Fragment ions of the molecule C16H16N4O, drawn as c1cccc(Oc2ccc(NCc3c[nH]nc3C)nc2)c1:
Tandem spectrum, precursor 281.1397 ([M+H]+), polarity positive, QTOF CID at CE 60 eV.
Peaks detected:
s, over 30% at m/z 115.0546, 95.0611 [C5H7N2+].
m, 5 to 30% at m/z 94.0531 [C5H6N2+], 116.0497, 140.0499 [C10H6N+], 170.0604 [C11H8NO+], 77.0394 [C6H5+], 89.0388, 152.0494 [C11H6N+], 142.0654 [C10H8N+], 68.0502 [C4H6N+], 106.0534 [C6H6N2+].
